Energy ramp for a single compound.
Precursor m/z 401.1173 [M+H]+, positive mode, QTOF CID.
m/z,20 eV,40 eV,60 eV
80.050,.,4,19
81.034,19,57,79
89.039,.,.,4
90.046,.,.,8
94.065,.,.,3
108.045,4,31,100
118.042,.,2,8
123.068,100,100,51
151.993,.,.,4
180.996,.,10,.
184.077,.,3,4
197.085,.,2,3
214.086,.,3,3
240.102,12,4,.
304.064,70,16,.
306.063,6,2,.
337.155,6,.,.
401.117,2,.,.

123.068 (C7H9NO+) dominates at low energy and 108.045 (C6H6NO+) at high energy.
FORMULA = C20H20N2O5S
SMILES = COc1ccccc1NS(=O)(=O)c1cc(C(=O)NCc2ccco2)ccc1C
